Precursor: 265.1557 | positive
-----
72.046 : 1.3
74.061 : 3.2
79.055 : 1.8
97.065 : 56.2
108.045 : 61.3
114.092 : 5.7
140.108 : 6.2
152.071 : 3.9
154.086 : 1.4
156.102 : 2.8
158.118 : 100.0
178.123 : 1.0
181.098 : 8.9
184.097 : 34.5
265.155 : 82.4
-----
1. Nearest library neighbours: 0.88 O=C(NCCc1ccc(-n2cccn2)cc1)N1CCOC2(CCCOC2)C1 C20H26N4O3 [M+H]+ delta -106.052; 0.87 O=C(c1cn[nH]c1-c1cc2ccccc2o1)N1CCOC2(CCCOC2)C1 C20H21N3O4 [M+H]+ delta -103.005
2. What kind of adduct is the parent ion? [M+H]+
3. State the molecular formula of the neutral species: C14H20N2O3
4. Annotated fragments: 184.097 C9H14NO3+, 181.098 C9H13N2O2+, 158.118 C8H16NO2+, 108.045 C6H6NO+, 97.065 C6H9O+
5. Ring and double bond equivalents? 6
6. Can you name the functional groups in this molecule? amide, morpholine
7. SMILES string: Cc1cc[nH]c1C(=O)N1CCOC2(CCCOC2)C1
8. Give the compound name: 4-(3-methyl-1H-pyrrole-2-carbonyl)-1,8-dioxa-4-azaspiro[5.5]undecane
9. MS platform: Bruker timsTOF Pro 2
10. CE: 20 eV
11. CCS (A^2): 156.2
